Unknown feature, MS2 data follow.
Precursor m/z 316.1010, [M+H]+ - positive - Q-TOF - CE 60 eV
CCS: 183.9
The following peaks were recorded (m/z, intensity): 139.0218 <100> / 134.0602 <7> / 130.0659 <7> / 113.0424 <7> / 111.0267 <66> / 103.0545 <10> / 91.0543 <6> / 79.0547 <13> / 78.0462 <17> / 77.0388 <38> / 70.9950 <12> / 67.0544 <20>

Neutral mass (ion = [M+H]+): 316.1010 - 1.0073 = 315.0937 Da.
Note: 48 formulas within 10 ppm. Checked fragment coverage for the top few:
C10H17N7OS2 +0.4 ppm, 100%
C14H18FNO4S -1.1 ppm, 100%
C17H17NO3S +2.6 ppm, 100%
C12H18ClN5OS +5.3 ppm, 100%
C14H21NO3S2 -8.1 ppm, 100%
C10H17N7OS2 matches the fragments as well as C17H17NO3S; still, the formula is C17H17NO3S (+2.6 ppm, RDBE 10).
Reading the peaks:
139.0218 C7H7OS+, loss of C10H11NO2
111.0267 C6H7S+, loss of C11H11NO3
79.0547 C6H7+, loss of C11H11NO3S
78.0462 C6H6+, loss of C11H12NO3S
77.0388 C6H5+, loss of C11H13NO3S; phenyl
Compound: rac-(1R,2R)-2-[4-(2,5-dimethylthiophene-3-amido)phenyl]cyclopropane-1-carboxylic acid. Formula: C17H17NO3S. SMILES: Cc1cc(C(=O)Nc2ccc(C3CC3C(=O)O)cc2)c(C)s1.
